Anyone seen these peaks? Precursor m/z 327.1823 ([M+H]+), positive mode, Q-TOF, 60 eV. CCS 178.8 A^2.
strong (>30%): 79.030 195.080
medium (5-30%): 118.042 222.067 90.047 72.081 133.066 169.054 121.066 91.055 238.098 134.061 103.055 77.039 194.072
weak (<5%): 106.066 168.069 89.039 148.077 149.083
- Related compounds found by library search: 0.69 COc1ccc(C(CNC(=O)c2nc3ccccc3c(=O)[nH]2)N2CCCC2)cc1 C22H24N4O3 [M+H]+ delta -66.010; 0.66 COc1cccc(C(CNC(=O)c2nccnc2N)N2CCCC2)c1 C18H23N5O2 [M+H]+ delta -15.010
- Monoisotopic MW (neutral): 326.1743
- Formula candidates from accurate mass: C13H25F3N4S (-0.5 ppm), C15H23FN4O3 (-1.2 ppm), C18H22N4O2 (+2.3 ppm), C14H30O6S (-3.9 ppm); 33 CHNOPSFCl formulas within 10 ppm
- Candidate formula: C18H22N4O2
- Key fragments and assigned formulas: 222.067 C13H8N3O+; 118.042 C6H4N3+; 90.047 C7H6+; 79.030 C4H3N2+; 72.081 C4H10N+
- Calculate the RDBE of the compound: 10
- Moieties: amide; methoxy; tertiary amine; benzene ring; pyrrolidine
- Best-matching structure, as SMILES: COc1cccc(C(CNC(=O)c2cnccn2)N2CCCC2)c1
